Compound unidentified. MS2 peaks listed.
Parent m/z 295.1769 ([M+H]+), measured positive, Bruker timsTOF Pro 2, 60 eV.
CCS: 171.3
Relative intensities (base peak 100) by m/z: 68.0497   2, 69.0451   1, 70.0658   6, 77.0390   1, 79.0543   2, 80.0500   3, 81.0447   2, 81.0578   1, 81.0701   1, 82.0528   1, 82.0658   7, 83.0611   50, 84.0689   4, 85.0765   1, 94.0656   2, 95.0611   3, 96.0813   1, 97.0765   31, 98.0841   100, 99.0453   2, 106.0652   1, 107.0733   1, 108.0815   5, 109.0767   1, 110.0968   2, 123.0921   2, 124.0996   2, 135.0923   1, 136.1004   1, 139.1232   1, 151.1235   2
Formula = C14H22N4O3
Smiles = CCc1nc(CN2CCN(C(C(=O)O)C3CC3)CC2)no1
